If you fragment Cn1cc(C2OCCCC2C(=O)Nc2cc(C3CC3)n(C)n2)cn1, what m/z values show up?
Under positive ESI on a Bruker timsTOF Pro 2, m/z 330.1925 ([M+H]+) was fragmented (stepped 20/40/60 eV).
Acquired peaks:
* x=94.0654 y=94
* x=95.0612 y=257
* x=121.0765 y=210
* x=138.1032 y=627
* x=148.0884 y=96
* x=164.0825 y=999
* x=165.0723 y=296
* x=167.1186 y=353
* x=193.0976 y=407
* x=230.1391 y=164
* x=312.1823 y=162
* x=330.1930 y=313
Ion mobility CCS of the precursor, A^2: 182.3
